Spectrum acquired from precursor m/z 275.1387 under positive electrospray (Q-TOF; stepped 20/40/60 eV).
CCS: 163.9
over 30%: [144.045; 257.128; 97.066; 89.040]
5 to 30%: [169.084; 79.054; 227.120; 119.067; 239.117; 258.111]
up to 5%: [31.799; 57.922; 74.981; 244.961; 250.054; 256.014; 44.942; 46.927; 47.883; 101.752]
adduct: [M+H]+
formula: C15H18N2O3
smiles: N(CC1(O)CCOCC1)C(=O)c1cc2ccccc2[nH]1
name: N-[(4-hydroxyoxan-4-yl)methyl]-1H-indole-2-carboxamide
